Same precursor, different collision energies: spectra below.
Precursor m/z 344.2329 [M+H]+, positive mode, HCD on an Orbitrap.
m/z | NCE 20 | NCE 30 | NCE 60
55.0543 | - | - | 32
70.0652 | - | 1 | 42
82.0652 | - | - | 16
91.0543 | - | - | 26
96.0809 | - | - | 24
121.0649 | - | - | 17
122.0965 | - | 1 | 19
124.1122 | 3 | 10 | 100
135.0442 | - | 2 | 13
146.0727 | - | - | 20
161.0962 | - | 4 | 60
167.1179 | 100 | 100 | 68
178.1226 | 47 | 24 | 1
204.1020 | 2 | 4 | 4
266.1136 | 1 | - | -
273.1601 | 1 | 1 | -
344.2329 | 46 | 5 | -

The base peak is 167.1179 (C9H15N2O+) when the collision energy is low and 124.1122 (C8H14N+) when it is high.
Which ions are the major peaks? 178.1226 C11H16NO+; 167.1179 C9H15N2O+; 161.0962 C11H13O+; 146.0727 C10H10O+; 124.1122 C8H14N+; 122.0965 C8H12N+; 121.0649 C8H9O+; 96.0809 C6H10N+. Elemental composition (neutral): C20H29N3O2. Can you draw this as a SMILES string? COc1ccc(C2CCN(C(=O)NC3CCN(C4CC4)CC3)C2)cc1.
